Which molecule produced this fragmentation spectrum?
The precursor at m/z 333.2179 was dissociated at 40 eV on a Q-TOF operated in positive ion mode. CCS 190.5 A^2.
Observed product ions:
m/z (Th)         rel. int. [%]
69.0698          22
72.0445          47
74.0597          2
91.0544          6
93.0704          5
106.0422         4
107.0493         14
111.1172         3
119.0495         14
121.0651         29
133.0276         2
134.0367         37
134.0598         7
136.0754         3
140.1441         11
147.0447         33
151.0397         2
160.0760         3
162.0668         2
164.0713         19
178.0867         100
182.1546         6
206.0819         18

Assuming [M+H]+, what neutral mass results? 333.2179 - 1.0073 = 332.2106 Da.
Considering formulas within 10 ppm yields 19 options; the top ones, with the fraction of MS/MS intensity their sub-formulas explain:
C12H28N8OS -0.2 ppm, 93%
C19H28N2O3 +1.9 ppm, 99%
C14H29ClN6O +4.5 ppm, 79%
C13H29N6O2P +5.0 ppm, 55%
Formula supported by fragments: C19H28N2O3, +1.9 ppm, RDBE 7.
Peak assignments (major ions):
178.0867 C10H12NO2+, loss of C9H17NO
147.0447 C9H7O2+, loss of C10H22N2O
134.0367 C8H6O2+, loss of C11H23N2O
121.0651 C8H9O+, loss of C11H20N2O2
72.0445 C3H6NO+, loss of C16H23NO2
Fragment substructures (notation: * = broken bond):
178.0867 *Cc1ccc(OCC(=O)N(*)C)cc1
121.0651 *COc1ccc(C*)cc1
72.0445 *CC(=O)N(*)C
Annotated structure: 2-[4-(carbamoylmethyl)phenoxy]-N-cyclooctyl-N-methylacetamide (C19H28N2O3), CN(C(=O)COc1ccc(CC(N)=O)cc1)C1CCCCCCC1
